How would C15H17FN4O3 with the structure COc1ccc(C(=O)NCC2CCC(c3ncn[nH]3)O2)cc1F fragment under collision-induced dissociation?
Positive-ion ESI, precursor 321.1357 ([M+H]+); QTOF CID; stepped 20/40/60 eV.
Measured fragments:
#m/z;RA;assignment
321.1368;0.36;C15H18FN4O3+
303.1263;0.04;C15H16FN4O2+
153.0354;1.00;C8H6FO2+
152.0827;0.13;
134.0719;0.05;
125.0404;0.14;C7H6FO+
110.0169;0.07;
98.0352;0.03;C3H4N3O+
97.0454;0.03;C6H6F+
95.0297;0.13;C6H4F+
77.0388;0.09;C6H5+
75.0232;0.03;C6H3+
